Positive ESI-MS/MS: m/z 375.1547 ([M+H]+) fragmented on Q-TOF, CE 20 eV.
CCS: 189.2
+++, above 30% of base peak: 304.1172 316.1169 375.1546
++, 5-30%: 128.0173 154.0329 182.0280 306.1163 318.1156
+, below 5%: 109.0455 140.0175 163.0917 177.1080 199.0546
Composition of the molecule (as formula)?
C20H23FN2O2S
Assigned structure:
CC(=O)NCc1ccc(C(=O)NCC2(c3ccc(F)cc3)CCCC2)s1
